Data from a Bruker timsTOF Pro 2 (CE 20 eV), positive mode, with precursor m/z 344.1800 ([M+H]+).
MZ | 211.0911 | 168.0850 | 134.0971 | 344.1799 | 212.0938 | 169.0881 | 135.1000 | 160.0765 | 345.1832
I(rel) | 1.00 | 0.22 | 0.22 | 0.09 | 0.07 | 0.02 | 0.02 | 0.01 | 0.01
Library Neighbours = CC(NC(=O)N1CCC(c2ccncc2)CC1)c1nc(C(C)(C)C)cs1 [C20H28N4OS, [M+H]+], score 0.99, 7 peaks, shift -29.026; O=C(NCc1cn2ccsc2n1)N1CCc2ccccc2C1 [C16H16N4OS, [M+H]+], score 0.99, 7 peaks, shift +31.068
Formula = C19H25N3OS
Fragments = 211.0911 C10H15N2OS+, 168.0850 C9H14NS+, 134.0971 C9H12N+
Smiles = CC(NC(=O)N1CCc2ccccc2C1)c1nc(C(C)(C)C)cs1
